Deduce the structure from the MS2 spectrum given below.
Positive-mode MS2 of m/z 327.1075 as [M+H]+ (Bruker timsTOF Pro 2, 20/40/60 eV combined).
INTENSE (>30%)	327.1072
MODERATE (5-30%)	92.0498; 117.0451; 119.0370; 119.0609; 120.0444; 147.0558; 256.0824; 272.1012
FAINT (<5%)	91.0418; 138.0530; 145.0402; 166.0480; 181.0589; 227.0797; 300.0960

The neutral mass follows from [M+H]+ as 327.1075 - 1.0073 = 326.1002 Da.
Elemental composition C14H13F3N4O2 (+3.6 ppm, RDBE 9), picked from 64 formulas within 10 ppm.
Interpretation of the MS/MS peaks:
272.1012 C12H13F3N3O+, loss of C2HNO
147.0558 C8H7N2O+, loss of C6H7F3N2O
119.0609 C7H7N2+, loss of C7H7F3N2O2
117.0451 C7H5N2+, loss of C7H9F3N2O2
Pieces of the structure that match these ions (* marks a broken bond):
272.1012 *CN(CC(*)C(F)(F)F)C(=O)c1ccc2cncn2c1
147.0558 *C(=O)c1ccc2cncn2c1
119.0609 *c1ccc2cncn2c1
117.0451 *c1ccc2cncn2c1
Compound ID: (3S,4S)-1-{imidazo[1,5-a]pyridine-6-carbonyl}-4-(trifluoromethyl)pyrrolidine-3-carboxamide; molecular formula C14H13F3N4O2; SMILES NC(=O)C1CN(C(=O)c2ccc3cncn3c2)CC1C(F)(F)F
